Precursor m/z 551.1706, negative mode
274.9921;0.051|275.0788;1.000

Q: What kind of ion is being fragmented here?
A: [2M-H]-
Q: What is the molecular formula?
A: C9H16N4O4S
Q: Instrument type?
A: Bruker timsTOF Pro 2
Q: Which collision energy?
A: 20 eV
Q: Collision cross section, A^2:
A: 277.0
